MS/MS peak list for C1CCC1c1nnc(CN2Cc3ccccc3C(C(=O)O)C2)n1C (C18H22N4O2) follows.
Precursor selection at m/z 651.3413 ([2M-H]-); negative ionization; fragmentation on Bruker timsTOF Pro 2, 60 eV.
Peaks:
122.0705 75
150.1033 999
151.1119 83
Collision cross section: 240.6
